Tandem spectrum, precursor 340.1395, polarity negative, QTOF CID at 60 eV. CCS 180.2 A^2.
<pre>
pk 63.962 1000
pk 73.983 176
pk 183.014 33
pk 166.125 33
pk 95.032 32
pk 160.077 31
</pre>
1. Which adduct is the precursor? [M-H]-
2. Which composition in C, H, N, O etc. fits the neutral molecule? C17H24FNO3S
3. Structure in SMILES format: CC(C(=O)NCC1CCCCC1)S(=O)(=O)Cc1ccc(F)cc1
